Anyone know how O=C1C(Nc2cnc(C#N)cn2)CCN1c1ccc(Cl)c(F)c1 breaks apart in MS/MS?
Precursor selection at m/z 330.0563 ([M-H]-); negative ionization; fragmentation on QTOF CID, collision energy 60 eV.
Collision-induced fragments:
strong (>30%): 118.0408
medium (5-30%): 119.0382 143.0361 145.0514
weak (<5%): 92.0244
